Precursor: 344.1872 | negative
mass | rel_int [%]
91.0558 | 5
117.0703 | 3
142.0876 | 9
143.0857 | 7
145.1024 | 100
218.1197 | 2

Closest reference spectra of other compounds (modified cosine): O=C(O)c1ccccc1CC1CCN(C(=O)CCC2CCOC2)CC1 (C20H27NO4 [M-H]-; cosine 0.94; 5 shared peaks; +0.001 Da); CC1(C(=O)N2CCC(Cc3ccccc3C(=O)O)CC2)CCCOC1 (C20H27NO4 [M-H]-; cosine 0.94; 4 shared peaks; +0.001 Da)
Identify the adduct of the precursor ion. [M-H]-
Formulas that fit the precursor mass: C11H29FN5O4P (+1.0 ppm), C20H27NO4 (+1.4 ppm), C18H29F2NOS (+2.0 ppm); 28 CHNOPSFCl formulas within 10 ppm
Which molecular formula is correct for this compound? C20H27NO4
Candidate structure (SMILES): CC1CC(C(=O)N2CCC(Cc3ccccc3C(=O)O)CC2)CCO1
Library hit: 2-{[1-(2-methyloxane-4-carbonyl)piperidin-4-yl]methyl}benzoic acid
Instrument: Bruker timsTOF Pro 2
Which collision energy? 40 eV
CCS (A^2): 192.1
